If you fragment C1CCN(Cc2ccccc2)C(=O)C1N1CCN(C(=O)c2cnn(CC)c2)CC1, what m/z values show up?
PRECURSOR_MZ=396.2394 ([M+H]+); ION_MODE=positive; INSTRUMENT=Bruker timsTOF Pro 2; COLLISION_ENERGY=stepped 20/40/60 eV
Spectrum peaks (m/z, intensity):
396.240=100.0, 123.056=97.7, 95.025=58.6, 160.113=24.2
91.055=16.8, 166.098=9.6, 272.176=7.1, 261.172=6.7
CCS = 206.8
